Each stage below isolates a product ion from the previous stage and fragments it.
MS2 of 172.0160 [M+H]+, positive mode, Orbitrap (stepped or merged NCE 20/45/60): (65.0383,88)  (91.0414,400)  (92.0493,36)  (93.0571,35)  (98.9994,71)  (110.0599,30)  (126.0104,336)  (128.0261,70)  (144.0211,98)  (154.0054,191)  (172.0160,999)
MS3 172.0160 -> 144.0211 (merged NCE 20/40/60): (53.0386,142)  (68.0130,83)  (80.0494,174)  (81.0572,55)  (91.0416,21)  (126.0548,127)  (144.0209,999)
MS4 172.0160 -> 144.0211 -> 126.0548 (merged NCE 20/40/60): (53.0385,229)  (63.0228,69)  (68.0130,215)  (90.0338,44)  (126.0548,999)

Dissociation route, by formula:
C7H7ClNO2+ -(CO)-> C6H7ClNO+
1. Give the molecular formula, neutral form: C7H6ClNO2
2. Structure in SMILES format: Cc1c(Cl)cncc1C(=O)O
3. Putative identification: 5-Chloro-4-methylnicotinic acid
